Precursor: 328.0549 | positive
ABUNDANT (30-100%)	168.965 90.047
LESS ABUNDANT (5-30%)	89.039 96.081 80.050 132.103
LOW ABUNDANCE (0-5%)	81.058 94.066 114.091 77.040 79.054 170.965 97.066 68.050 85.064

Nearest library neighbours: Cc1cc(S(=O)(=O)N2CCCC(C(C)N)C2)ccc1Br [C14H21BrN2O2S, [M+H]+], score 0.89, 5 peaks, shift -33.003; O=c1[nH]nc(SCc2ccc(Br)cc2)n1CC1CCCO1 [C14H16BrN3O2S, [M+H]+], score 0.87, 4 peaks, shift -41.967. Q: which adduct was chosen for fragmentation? [M+H]+. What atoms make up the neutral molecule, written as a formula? C14H18BrNO3. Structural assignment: O=C(Cc1cccc(Br)c1)N1CC(CO)CC1CO. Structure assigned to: 1-[2,4-bis(hydroxymethyl)pyrrolidin-1-yl]-2-(3-bromophenyl)ethan-1-one. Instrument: Bruker timsTOF Pro 2. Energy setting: 60 eV. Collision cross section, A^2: 167.3.
